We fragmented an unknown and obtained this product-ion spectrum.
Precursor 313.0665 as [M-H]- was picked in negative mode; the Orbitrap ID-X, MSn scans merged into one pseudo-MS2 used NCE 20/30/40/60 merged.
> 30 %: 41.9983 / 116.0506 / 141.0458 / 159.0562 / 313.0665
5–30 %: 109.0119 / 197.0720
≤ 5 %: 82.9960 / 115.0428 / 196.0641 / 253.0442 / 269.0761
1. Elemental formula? C16H14N2O3S
2. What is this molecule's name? 3-[(1H-indol-6-yl)formamido]-3-(thiophen-2-yl)propanoic acid
3. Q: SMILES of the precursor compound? O=C(O)CC(NC(=O)c1ccc2cc[nH]c2c1)c1cccs1
